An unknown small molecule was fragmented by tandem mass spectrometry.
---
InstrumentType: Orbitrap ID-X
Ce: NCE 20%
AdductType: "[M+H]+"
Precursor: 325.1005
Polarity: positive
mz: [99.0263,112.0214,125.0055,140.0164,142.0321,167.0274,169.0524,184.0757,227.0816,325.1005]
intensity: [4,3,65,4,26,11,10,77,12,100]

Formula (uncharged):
C18H16N2O2S
What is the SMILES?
c1(C(=O)NN=Cc2ccc(OC)c3ccccc23)sccc1C
Common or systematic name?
N'-[(4-methoxy-1-naphthyl)methylene]-3-methyl-2-thiophenecarbohydrazide
